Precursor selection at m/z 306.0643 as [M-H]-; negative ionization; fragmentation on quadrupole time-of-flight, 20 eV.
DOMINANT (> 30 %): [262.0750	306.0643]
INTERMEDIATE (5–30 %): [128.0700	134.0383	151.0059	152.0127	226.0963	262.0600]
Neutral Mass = 307.0724
Precursor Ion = C14H13ClN3O3-
Fragments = 262.0750 C13H13ClN3O-; 226.0963 C13H12N3O-; 151.0059 C7H4ClN2-; 128.0700 C6H10NO2-
Neutral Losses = CO2 (carbon dioxide) to 262.0750
Formula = C14H14ClN3O3
Rdbe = 9
Groups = carboxylic acid; amide; pyridine; piperidine; pyrazole; aryl chloride
Smiles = O=C(O)C1CCCN(C(=O)c2cnn3cccc(Cl)c23)C1
